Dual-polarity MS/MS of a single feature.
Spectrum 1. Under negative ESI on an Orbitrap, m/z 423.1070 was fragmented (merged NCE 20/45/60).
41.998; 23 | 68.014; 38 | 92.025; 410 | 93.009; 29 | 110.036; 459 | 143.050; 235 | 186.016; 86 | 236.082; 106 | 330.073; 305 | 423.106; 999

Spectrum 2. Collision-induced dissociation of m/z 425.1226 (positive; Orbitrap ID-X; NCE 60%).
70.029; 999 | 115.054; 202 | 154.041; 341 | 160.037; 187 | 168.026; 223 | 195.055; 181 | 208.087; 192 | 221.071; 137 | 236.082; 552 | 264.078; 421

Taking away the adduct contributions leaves 424.1143 from 423.1070 as [M-H]-, 424.1153 from 425.1226 as [M+H]+.
1. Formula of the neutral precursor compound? C22H15F3N4O2
2. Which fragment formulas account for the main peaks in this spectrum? from the [M-H]- precursor, 236.082 C14H10N3O-, 143.050 C10H7O-, 110.036 C4H4N3O-, 92.025 C4H2N3-
3. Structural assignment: Nc1nccc(Oc2ccc3c(C(=O)Nc4cccc(C(F)(F)F)c4)cccc3c2)n1
